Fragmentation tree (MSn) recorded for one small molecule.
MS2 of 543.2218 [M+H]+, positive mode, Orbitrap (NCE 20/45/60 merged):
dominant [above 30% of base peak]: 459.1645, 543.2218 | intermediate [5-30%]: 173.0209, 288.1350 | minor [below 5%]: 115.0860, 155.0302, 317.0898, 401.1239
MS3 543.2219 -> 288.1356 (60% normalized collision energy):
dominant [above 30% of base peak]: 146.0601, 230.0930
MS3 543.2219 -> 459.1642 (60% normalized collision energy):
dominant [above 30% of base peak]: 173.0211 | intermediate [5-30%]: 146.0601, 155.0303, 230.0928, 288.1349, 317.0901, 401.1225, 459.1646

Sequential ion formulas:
C28H30F3N4O4+ -(C5H8O)-> C23H22F3N4O3+
Formula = C28H29F3N4O4
Smiles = Cc1ncc(NC(=O)c2cccc(C(F)(F)F)c2)cc1-c1cnc(OC2CCOCC2)c(N2CCOCC2)c1
